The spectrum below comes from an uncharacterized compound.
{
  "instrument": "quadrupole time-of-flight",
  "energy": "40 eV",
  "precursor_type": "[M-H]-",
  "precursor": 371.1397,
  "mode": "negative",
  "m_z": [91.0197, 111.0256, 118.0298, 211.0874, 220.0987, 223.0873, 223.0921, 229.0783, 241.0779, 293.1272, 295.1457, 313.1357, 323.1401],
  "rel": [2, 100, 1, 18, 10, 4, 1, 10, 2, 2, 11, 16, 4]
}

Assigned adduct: [M-H]-. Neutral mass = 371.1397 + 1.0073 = 372.1470 Da.
Against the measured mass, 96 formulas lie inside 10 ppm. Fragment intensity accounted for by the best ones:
C13H18F2N8O3 0.0 ppm, 100%
C16H20N8OS -3.0 ppm, 100%
C20H21FN2O4 -4.2 ppm, 100%
The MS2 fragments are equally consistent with C20H21FN2O4 and with C13H18F2N8O3; C20H21FN2O4 is the formula (-4.2 ppm, RDBE 11).
Fragments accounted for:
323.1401 C19H19N2O3-, loss of CHFO
313.1357 C18H18FN2O2-, loss of C2H2O2
295.1457 C18H19N2O2-, loss of C2HFO2
223.0873 C14H11N2O-, loss of C6H9FO3
211.0874 C13H11N2O-, loss of C7H9FO3
111.0256 C6H4FO-, loss of C14H16N2O3
Substructures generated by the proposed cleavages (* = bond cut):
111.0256 *Oc1ccccc1F
What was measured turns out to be O=C(COc1ccccc1F)Nc1cccc(C(=O)N2CCC(O)CC2)c1, i.e. C20H21FN2O4.
